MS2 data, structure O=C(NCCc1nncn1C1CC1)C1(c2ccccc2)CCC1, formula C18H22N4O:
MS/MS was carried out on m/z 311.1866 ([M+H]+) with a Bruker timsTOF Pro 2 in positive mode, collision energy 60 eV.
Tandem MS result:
77.0387 / 14 [C6H5+] | 91.0543 / 100 [C7H7+] | 103.0545 / 73 [C8H7+] | 115.0546 / 10 [C9H7+] | 116.0622 / 17 [C9H8+] | 129.0702 / 11 [C10H9+] | 131.0861 / 22 [C10H11+] | 136.0872 / 8 [C7H10N3+]
